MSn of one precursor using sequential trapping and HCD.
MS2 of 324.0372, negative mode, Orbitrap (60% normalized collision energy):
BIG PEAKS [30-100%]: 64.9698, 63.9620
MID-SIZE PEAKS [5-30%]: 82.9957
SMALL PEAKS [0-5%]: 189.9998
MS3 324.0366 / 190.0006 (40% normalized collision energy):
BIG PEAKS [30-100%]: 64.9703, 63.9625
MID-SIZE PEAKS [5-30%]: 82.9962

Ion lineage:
C14H14NO4S2-, minus C8H6O2 gives C6H8NO2S2-
Question: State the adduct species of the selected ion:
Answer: [M-H]-
Question: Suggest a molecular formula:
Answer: C14H15NO4S2
Question: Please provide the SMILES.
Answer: Cc1ccc(C(=O)O)cc1S(=O)(=O)N(C)Cc1cccs1
